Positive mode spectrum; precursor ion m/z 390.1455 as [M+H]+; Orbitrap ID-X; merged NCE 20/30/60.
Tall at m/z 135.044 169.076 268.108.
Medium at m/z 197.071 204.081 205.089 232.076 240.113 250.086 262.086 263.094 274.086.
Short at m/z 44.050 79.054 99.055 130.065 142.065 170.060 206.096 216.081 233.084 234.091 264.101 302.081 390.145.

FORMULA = C22H19N3O4
SMILES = CN1CC(=O)N2C(Cc3c([nH]c4ccccc34)C2c2ccc3c(c2)OCO3)C1=O
NAME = Tadalafil
